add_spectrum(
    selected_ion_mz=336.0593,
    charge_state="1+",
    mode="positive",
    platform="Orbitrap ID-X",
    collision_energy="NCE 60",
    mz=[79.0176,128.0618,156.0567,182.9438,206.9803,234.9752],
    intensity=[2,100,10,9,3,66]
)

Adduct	[M+H]+
Formula	C16H18BrNO2
Smiles	Brc1ccc(-c2ccc(CNCC3CCCO3)o2)cc1
Name	1-[5-(4-bromophenyl)furan-2-yl]-N-(tetrahydrofuran-2-ylmethyl)methanamine
